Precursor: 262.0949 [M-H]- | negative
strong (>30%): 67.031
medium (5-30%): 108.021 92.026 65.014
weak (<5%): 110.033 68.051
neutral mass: 263.1018
candidate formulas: C11H13N5O3 (+1.3 ppm), C6H16F3N5OS (-2.2 ppm), C11H16ClF2N3 (+8.0 ppm); 14 CHNOPSFCl formulas within 10 ppm
formula: C11H13N5O3
fragments: 108.021 C4H2N3O-, 67.031 C3H3N2-, 65.014 C3HN2-
rdbe: 8
name: 2-[3-(1-ethyl-1H-pyrazole-5-amido)-1H-pyrazol-1-yl]acetic acid
smiles: CCn1nccc1C(=O)Nc1ccn(CC(=O)O)n1
instrument: Bruker timsTOF Pro 2
collision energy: 60 eV
ccs: 169.4
